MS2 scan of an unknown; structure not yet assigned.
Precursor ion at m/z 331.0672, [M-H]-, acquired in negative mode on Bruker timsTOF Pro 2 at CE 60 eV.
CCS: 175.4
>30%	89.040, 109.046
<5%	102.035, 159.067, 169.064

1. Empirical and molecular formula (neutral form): C15H13FN4O2S
2. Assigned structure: Cc1cccc(F)c1S(=O)(=O)Nc1cc(-c2ccncc2)n[nH]1
